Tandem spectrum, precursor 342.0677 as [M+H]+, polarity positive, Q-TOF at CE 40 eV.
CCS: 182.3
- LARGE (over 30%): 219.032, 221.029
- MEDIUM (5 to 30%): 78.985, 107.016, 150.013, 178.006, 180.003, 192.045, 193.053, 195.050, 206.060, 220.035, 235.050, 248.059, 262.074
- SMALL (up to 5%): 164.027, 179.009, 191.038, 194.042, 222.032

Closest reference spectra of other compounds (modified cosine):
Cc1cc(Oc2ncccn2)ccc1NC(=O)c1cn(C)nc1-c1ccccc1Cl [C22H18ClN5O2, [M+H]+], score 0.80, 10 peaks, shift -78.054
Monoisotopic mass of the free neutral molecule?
341.0601
Which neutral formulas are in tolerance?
C14H16ClN3O3S (+1.0 ppm), C10H6F3N9O2 (+2.3 ppm), C10H14F3N5OS2 (+3.6 ppm); 103 CHNOPSFCl formulas within 10 ppm
State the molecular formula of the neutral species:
C14H16ClN3O3S
Exercise: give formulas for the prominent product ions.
219.032 C11H8ClN2O+; 193.053 C10H10ClN2+; 78.985 CH3O2S+
What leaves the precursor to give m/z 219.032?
C3H9NO2S
Record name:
1-(4-chlorophenyl)-N-(2-methanesulfonylethyl)-3-methyl-1H-pyrazole-4-carboxamide
Can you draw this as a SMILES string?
Cc1nn(-c2ccc(Cl)cc2)cc1C(=O)NCCS(C)(=O)=O
